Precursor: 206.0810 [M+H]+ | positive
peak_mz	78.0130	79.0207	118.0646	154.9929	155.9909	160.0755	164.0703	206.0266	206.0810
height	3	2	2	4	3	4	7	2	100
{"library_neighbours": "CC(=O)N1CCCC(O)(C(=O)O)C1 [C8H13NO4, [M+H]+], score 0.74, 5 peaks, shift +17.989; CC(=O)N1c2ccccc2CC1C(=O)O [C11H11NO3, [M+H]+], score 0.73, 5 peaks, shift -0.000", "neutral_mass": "205.0739", "candidate_formulas": "C9H13F2NS (+0.2 ppm), C11H11NO3 (-0.8 ppm), C6H12ClN5O (+3.3 ppm); 4 CHNOPSFCl formulas within 5 ppm", "formula": "C11H11NO3", "precursor_ion": "C11H12NO3+", "fragments": "164.0703 C9H10NO2+; 160.0755 C10H10NO+", "neutral_losses": "CH2O2 (formic acid (or H2O + CO)) to 160.0755", "smiles": "c1c(C(=O)O)ccc2c1CCC(=O)N2C", "instrument": "Orbitrap ID-X", "collision_energy": "NCE 20%"}
